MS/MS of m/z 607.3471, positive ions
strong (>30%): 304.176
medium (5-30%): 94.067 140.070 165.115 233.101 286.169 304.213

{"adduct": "[2M+H]+", "neutral_mass": "303.1695", "formula": "C15H21N5O2", "name": "1-methyl-2-oxo-N-[4-(pyrrolidin-1-yl)pyrimidin-5-yl]piperidine-4-carboxamide", "smiles": "CN1CCC(C(=O)Nc2cncnc2N2CCCC2)CC1=O", "instrument": "Bruker timsTOF Pro 2", "collision_energy": "60 eV", "ccs": "263.5"}
